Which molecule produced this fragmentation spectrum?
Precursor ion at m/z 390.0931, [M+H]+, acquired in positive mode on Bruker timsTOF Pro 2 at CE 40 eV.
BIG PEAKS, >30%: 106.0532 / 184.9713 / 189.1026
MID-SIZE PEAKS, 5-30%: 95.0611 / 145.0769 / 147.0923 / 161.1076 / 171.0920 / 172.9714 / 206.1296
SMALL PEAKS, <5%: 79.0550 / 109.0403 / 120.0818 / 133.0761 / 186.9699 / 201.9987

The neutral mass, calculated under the [M+H]+ assumption, is 390.0931 - 1.0073 = 389.0858 Da.
Allowing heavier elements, C17H20BrN5O fits at +1.8 ppm (RDBE 10).
Peak-by-peak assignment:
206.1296 C11H16N3O+, loss of C6H5BrN2
189.1026 C11H13N2O+, loss of C6H8BrN3
184.9713 C6H6BrN2+, loss of C11H15N3O
171.0920 C11H11N2+, loss of C6H10BrN3O
161.1076 C10H13N2+, loss of C7H8BrN3O
147.0923 C9H11N2+, loss of C8H10BrN3O
145.0769 C9H9N2+, loss of C8H12BrN3O
106.0532 C6H6N2+, loss of C11H15BrN3O
95.0611 C5H7N2+, loss of C12H14BrN3O
It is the C17H20BrN5O compound drawn as C1C2CCC1(c1ccnn1C)C2C(=O)NCc1cc(Br)cnc1N.
